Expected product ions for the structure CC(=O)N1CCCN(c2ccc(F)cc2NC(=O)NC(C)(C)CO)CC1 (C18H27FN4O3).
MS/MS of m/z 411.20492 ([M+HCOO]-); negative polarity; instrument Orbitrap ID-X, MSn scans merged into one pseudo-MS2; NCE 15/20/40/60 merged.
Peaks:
41.99836:100 365.19911:94 114.05582:79 135.03633:51 149.05187:35 58.02960:25 250.13568:17 44.99775:12
